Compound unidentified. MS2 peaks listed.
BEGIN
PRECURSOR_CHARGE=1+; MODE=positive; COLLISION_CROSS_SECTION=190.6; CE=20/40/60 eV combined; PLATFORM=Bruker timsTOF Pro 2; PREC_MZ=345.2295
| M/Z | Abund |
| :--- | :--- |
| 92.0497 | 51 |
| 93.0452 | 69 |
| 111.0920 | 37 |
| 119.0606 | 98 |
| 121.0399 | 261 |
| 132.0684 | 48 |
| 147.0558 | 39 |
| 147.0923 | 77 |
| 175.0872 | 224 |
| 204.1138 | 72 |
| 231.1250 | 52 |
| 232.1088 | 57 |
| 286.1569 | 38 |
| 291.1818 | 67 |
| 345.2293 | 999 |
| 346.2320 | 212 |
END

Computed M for [M+H]+: 345.2295 - 1.0073 = 344.2222
Only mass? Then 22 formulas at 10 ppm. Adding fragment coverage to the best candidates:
C19H28N4O2 +2.9 ppm, 85%
C14H29ClN8 +5.4 ppm, 66%
C12H25FN10O +7.4 ppm, 50%
C19H28N4O2 accounts for the largest share of fragment intensity and is selected (+2.9 ppm, RDBE 8).
Assign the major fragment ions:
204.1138 C11H14N3O+, loss of C8H15NO
175.0872 C10H11N2O+, loss of C9H18N2O
147.0923 C9H11N2+, loss of C10H18N2O2
121.0399 C6H5N2O+, loss of C13H24N2O
119.0606 C7H7N2+, loss of C12H22N2O2
Conclusion: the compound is CC(C)NC(=O)C1CCCN(C(=O)c2ccnc(NC3CCC3)c2)C1, formula C19H28N4O2.
